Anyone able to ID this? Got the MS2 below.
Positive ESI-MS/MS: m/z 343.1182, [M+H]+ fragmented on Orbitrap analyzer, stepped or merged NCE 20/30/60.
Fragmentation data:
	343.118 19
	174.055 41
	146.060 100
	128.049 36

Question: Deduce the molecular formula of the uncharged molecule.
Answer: C20H14N4O2
Question: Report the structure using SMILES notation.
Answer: CCc1nc2cc(-c3noc(-c4nccc5ccccc45)n3)ccc2o1
